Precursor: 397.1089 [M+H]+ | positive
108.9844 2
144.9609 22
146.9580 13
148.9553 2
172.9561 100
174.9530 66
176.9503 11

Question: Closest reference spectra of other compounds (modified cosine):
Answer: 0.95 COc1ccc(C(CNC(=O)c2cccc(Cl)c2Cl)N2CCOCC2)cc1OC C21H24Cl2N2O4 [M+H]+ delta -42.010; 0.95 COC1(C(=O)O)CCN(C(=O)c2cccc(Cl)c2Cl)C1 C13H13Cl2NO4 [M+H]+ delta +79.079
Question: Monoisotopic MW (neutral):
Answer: 396.1007
Question: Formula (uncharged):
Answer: C19H22Cl2N2O3
Question: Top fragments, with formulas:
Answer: 172.9561 C7H3Cl2O+, 144.9609 C6H3Cl2+
Question: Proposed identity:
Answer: 8-[1-(2,5-dichlorobenzoyl)pyrrolidine-2-carbonyl]-5-oxa-8-azaspiro[3.5]nonane
Question: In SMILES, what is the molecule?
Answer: O=C(C1CCCN1C(=O)c1cc(Cl)ccc1Cl)N1CCOC2(CCC2)C1
Question: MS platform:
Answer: Bruker timsTOF Pro 2
Question: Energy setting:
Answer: 60 eV
Question: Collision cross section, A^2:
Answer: 190.5
